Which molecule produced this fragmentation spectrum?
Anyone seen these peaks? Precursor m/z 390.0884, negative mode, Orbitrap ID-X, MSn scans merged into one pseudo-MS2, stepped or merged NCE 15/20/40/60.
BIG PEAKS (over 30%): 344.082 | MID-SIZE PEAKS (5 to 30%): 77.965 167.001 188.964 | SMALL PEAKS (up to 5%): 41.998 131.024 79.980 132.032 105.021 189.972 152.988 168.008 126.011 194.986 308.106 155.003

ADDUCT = [M+HCOO]-
NEUTRAL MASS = 345.0914
PRECURSOR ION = C15H21ClN3O5S-
FRAGMENTS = 344.082 C14H19ClN3O3S-; 77.965 NO2S-; 41.998 CNO-
NEUTRAL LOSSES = CH2O2 (formic acid from the adduct) to 344.082
DIAGNOSTIC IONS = 41.998 = cyanate
FORMULA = C14H20ClN3O3S
RDBE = 6
CLASS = Benzenoids > Benzene and substituted derivatives > Benzenesulfonamides
GROUPS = amide, sulfonamide, benzene ring, piperidine, aryl chloride
SMILES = CC1CCCC(C)N1NC(=O)c1ccc(Cl)c(S(N)(=O)=O)c1
NAME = clopamide
